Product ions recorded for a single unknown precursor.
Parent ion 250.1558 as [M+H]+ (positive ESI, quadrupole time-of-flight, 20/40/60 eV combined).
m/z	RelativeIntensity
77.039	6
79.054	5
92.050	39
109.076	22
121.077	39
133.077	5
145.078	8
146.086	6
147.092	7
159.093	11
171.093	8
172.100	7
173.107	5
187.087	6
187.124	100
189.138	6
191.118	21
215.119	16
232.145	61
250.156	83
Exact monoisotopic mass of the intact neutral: 249.1477. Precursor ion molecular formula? C13H20N3O2+. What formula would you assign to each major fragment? 232.145 C13H18N3O+; 187.124 C12H15N2+; 121.077 C7H9N2+; 109.076 C6H9N2+; 92.050 C6H6N+. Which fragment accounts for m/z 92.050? C6H6N+. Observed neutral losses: H2O (water) to 232.145. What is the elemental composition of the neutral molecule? C13H19N3O2. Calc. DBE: 6. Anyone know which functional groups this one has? amide, alcohol, aniline nitrogen, pyridine, piperidine. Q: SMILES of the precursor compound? c1cc(C)cc(N2CCCC(O)(CC(N)=O)C2)n1.
